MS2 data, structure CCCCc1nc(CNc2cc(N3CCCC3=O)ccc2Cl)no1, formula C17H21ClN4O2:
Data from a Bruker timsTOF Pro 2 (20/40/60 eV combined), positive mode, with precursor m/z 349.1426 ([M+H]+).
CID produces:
strong (>30%): 223.064 [C11H12ClN2O+]
medium (5-30%): 140.027 [C7H7ClN+] 265.086 [C12H14ClN4O+]
weak (<5%): 133.077 [C8H9N2+] 159.092 [C10H11N2+] 167.040 187.087 [C11H11N2O+]
CCS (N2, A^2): 256.6
